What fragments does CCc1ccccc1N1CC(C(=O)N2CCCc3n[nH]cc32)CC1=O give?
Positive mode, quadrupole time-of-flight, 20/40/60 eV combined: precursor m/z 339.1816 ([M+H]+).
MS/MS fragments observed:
m/e = 134.097 119.073 206.093 178.098 339.182 118.066 124.087 91.055
norm. int. = 999 690 529 406 303 180 112 25
annotation = [C9H12N+] [C8H9N+] [C10H12N3O2+] [C9H12N3O+] [C19H23N4O2+] [C8H8N+] [C6H10N3+] [C7H7+]
CCS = 184.2
